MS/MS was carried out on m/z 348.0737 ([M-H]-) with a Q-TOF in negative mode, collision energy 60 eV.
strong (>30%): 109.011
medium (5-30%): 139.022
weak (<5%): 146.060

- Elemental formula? C17H19NO3S2
- Output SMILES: Cc1c(CS(C)=O)cccc1NC(=O)c1cc2c(s1)CCOC2
